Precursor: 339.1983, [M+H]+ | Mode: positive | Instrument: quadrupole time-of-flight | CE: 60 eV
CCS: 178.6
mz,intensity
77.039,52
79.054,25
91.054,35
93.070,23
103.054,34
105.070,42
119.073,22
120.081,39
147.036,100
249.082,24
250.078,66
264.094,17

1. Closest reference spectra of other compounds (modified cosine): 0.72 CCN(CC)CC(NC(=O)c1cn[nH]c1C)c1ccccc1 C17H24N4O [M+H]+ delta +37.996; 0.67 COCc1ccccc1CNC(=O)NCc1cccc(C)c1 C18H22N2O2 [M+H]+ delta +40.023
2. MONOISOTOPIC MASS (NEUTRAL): 338.1907
3. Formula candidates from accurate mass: C14H31ClN4OS (+0.9 ppm), C20H23FN4 (+1.0 ppm), C15H29F2N2O2P (-7.2 ppm), C13H28FN4O3P (+8.0 ppm), C12H24F2N6O3 (+9.5 ppm); 32 CHNOPSFCl formulas within 10 ppm
4. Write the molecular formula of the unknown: C20H23FN4
5. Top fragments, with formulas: 250.078 C15H9FN3+, 147.036 C8H4FN2+, 120.081 C8H10N+, 105.070 C8H9+, 77.039 C6H5+
6. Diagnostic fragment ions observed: 91.054 = benzyl/tropylium; 77.039 = phenyl
7. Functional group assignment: tertiary amine; benzene ring; pyrimidine; aryl fluoride
8. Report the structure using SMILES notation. c1cc2ncnc(NCc3cccc(CN(CC)CC)c3)c2cc1F
